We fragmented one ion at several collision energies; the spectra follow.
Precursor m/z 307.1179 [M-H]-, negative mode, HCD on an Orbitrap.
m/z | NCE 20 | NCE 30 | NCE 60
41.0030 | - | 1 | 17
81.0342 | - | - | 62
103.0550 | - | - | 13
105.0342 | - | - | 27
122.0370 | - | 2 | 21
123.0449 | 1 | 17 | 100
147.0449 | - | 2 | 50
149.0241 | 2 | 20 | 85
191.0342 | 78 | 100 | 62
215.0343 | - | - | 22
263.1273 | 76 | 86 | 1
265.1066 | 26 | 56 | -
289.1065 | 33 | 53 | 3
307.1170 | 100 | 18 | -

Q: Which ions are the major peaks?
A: 289.1065 C16H17O5-, 265.1066 C14H17O5-, 263.1273 C15H19O4-
Q: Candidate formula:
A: C16H20O6
Q: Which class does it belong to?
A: Phenylpropanoids and polyketides > Macrolides and analogues
Q: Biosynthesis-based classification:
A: Polyketides; Macrolides
Q: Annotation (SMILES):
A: c1c(O)cc(O)c2c1CC(=O)OC(C)CCCC(O)CC2=O
Q: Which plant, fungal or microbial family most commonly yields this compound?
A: Pleosporaceae
